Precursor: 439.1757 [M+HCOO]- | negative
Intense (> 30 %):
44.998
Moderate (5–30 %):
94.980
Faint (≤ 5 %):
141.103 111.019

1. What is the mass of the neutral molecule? 394.1772
2. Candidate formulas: C19H27ClN4O3 (+0.8 ppm), C16H28ClFN4O4 (-2.1 ppm), C17H28F6OS (+2.5 ppm), C18H31ClO7 (+4.2 ppm); 53 CHNOPSFCl formulas within 5 ppm
3. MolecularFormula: C19H27ClN4O3
4. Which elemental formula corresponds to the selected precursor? C20H28ClN4O5-
5. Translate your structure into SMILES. COc1ccc(Cl)cc1N1CCC(NC(=O)N2CCC(CC(N)=O)CC2)C1
6. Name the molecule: 4-(carbamoylmethyl)-N-[1-(5-chloro-2-methoxyphenyl)pyrrolidin-3-yl]piperidine-1-carboxamide
7. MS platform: Orbitrap ID-X
8. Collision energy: NCE 60%
